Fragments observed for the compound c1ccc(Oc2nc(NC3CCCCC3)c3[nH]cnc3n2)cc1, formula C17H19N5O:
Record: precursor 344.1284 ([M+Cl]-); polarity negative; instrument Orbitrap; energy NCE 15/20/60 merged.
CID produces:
> 41.9981 4,
> 92.0501 3,
> 108.0199 3,
> 131.0233 12,
> 133.0154 5,
> 181.0516 5,
> 182.0595 40,
> 224.0577 2,
> 225.0654 5,
> 226.0726 2,
> 308.1505 100
